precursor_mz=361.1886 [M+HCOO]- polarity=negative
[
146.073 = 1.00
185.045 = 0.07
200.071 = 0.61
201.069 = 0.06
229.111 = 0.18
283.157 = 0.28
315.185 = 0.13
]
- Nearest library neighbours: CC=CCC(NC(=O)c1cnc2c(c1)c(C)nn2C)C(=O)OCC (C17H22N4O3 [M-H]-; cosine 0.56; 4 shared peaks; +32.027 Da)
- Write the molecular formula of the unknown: C17H24N4O2
- Write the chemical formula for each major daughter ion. 315.185 C17H23N4O2-; 283.157 C16H19N4O-; 229.111 C12H13N4O-; 185.045 C9H5N4O-; 146.073 C8H8N3-
- Library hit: N-(3-methoxy-2,2,4-trimethylcyclobutyl)-1,3-dimethyl-1H-pyrazolo[3,4-b]pyridine-5-carboxamide
- Inferred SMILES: COC1C(C)C(NC(=O)c2cnc3c(c2)c(C)nn3C)C1(C)C
- MS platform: Bruker timsTOF Pro 2
- Which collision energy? 40 eV
- Collision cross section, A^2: 190.0
